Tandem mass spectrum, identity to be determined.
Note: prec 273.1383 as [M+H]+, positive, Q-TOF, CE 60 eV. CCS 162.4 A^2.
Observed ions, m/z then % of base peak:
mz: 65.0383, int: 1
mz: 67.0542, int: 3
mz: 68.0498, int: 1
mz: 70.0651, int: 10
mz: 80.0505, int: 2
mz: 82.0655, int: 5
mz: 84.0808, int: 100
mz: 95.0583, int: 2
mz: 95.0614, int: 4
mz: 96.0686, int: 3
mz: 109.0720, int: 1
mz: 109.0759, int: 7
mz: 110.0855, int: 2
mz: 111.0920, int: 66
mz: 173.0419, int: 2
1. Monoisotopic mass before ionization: 272.1307
2. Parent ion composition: C11H21N4O2S+
3. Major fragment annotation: 111.0920 C6H11N2+; 109.0759 C6H9N2+; 84.0808 C5H10N+; 82.0655 C5H8N+; 70.0651 C4H8N+
4. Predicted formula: C11H20N4O2S
5. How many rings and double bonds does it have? 4
6. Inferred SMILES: Cc1nn(C)c(C)c1S(=O)(=O)NC1CCCNC1
